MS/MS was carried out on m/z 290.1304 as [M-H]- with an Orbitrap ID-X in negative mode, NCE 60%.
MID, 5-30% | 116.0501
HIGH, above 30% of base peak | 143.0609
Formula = C18H17N3O
Smiles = O=C(CCCc1ccccn1)Nc1cnc2ccccc2c1
